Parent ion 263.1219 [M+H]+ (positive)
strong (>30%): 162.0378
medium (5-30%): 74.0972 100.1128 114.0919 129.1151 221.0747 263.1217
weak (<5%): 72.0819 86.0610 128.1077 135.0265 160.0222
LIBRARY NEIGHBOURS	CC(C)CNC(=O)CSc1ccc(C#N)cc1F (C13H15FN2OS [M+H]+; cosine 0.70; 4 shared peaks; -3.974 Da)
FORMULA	C14H18N2OS
PRECURSOR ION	C14H19N2OS+
FRAGMENTS	221.0747 C11H13N2OS+; 162.0378 C9H8NS+; 129.1151 C7H15NO+; 114.0919 C6H12NO+; 100.1128 C6H14N+; 74.0972 C4H12N+
RDBE	7
SMILES	CC(Sc1cccc(C#N)c1)C(=O)N(C)C(C)C
INSTRUMENT	Bruker timsTOF Pro 2
COLLISION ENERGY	20 eV
CCS	160.1
